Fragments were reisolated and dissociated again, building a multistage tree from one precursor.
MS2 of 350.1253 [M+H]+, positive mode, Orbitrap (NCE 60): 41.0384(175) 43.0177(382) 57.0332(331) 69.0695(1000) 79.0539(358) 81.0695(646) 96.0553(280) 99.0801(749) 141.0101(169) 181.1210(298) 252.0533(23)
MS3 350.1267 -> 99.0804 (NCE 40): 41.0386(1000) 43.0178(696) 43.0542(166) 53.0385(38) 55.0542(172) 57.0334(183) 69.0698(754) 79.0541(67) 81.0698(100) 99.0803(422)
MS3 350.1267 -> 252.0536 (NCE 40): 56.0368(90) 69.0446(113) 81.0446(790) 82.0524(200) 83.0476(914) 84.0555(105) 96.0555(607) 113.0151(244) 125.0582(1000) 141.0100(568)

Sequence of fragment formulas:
C17H21ClN3O3+ -(C11H10ClN3O2)-> C6H11O+
C17H21ClN3O3+ -(C6H10O)-> C11H11ClN3O2+
FORMULA: C17H20ClN3O3
SMILES: O=C(COc1ccc(Cl)cc1)Nc1cnn(CC2CCOCC2)c1
